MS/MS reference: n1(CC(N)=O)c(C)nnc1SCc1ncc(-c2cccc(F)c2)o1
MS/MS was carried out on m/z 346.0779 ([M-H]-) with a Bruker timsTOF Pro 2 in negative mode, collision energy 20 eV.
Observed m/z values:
strong (>30%): 114.0130 [C3H4N3S-] 222.0456 [C8H8N5OS-] 231.0579 303.0717 [C14H12FN4OS-] 346.0785 [C15H13FN5O2S-]
medium (5-30%): 113.0061 127.0204 170.0257 171.0335 285.0619 [C14H10FN4S-]
weak (<5%): 171.0371
